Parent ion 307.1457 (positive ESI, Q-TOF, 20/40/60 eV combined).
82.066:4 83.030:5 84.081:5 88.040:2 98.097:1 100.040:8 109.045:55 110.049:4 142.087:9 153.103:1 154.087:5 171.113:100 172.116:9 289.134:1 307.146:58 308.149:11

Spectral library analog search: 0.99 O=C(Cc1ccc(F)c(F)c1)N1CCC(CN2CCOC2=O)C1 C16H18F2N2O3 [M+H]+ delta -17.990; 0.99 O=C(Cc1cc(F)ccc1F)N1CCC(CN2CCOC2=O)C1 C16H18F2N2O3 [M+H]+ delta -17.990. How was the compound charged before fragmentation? [M+H]+. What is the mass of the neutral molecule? 306.1380. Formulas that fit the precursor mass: C7H21F2N6O3P (+1.1 ppm), C16H19FN2O3 (+1.5 ppm), C10H20FN6O2P (+4.9 ppm); 32 CHNOPSFCl formulas within 10 ppm. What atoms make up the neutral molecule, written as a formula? C16H19FN2O3. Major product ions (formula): 171.113 C8H15N2O2+, 142.087 C7H12NO2+, 109.045 C7H6F+, 100.040 C4H6NO2+, 84.081 C5H10N+. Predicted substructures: amide; carbamate; benzene ring; pyrrolidine; aryl fluoride. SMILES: c1cccc(CC(=O)N2CCC(CN3CCOC3=O)C2)c1F. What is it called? 3-({1-[2-(2-fluorophenyl)acetyl]pyrrolidin-3-yl}methyl)-1,3-oxazolidin-2-one.
